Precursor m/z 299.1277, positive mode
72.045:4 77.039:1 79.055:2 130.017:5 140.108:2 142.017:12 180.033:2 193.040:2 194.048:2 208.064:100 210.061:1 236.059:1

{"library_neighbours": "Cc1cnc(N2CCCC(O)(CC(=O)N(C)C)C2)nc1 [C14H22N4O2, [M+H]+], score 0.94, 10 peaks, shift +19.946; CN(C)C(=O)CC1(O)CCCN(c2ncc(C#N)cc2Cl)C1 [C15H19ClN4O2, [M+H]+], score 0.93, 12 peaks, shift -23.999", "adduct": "[M+H]+", "neutral_mass": "298.1197", "formula": "C13H19ClN4O2", "fragments": "208.064 C10H11ClN3+; 142.017 C5H5ClN3+; 130.017 C4H5ClN3+; 72.045 C3H6NO+", "name": "2-[1-(5-chloropyrimidin-2-yl)-3-hydroxypiperidin-3-yl]-N,N-dimethylacetamide", "smiles": "CN(C)C(=O)CC1(O)CCCN(c2ncc(Cl)cn2)C1", "instrument": "Bruker timsTOF Pro 2", "collision_energy": "40 eV", "ccs": "163.9"}
